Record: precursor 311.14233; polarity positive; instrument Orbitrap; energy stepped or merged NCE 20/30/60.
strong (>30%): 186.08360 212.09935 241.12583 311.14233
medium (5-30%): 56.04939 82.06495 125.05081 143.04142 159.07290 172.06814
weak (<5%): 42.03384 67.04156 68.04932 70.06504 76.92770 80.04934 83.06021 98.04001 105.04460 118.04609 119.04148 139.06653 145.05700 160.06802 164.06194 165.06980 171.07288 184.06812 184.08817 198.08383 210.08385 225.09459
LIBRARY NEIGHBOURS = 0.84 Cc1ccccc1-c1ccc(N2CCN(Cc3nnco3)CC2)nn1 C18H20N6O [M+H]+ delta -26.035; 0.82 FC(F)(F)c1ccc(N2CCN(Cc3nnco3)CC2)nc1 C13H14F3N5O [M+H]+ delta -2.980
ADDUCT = [M+H]+
FORMULA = C13H16F2N6O
RDBE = 8
SMILES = n1conc1CN1CCN(c2cc(C(F)F)nc(C)n2)CC1
